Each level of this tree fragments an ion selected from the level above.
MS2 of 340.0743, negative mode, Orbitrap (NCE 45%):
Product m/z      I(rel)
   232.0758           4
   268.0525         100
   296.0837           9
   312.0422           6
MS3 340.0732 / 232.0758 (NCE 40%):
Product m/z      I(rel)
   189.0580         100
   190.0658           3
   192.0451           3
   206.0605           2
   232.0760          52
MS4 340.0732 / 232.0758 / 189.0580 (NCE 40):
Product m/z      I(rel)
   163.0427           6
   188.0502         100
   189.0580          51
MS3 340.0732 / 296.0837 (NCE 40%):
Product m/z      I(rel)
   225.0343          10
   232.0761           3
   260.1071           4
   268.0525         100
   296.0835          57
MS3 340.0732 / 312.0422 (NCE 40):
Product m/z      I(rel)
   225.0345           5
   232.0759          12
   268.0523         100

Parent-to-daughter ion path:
C19H15ClNO3-, minus C3H5ClO2 gives C16H10NO-, minus C2H3O gives C14H7N-
C19H15ClNO3-, minus CO2 gives C18H15ClNO-
C19H15ClNO3-, minus C2H4 gives C17H11ClNO3-
adduct	[M-H]-
formula	C19H16ClNO3
class	Organoheterocyclic compounds > Indoles and derivatives > Indolecarboxylic acids and derivatives
smiles	c1c(Cl)c(-c2ccc(C3(O)CCC3)cc2)cc2c(C(=O)O)c[nH]c12
